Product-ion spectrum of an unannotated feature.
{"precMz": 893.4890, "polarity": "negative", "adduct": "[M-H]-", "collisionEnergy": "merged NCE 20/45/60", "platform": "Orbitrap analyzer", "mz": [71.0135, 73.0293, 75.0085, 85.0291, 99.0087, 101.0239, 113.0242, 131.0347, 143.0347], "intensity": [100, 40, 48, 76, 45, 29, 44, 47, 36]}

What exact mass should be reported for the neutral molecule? 894.4977. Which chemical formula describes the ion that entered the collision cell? C47H73O16-. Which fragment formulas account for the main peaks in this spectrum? 143.0347 C6H7O4-; 131.0347 C5H7O4-; 113.0242 C5H5O3-; 99.0087 C4H3O3-; 85.0291 C4H5O2-; 75.0085 C2H3O3-; 73.0293 C3H5O2-; 71.0135 C3H3O2-. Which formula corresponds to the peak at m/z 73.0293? C3H5O2-. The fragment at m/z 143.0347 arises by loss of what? C41H66O12. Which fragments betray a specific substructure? 113.0242 = hexuronic-acid or hexose ring fragment. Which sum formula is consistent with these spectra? C47H74O16. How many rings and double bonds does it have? 11. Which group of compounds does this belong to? Terpene glycosides. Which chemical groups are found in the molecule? carboxylic acid; alcohol; glycoside. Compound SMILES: CC1OC(OC2C(O)C(C(=O)O)OC(OC3CCC4(C)C(CCC5(C)C4C=CC4=C6CC(C)(C)CC(O)C6(C)CCC45C)C3(C)C)C2OC2OCC(O)C(O)C2O)C(O)C(O)C1O. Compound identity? challenge-149.
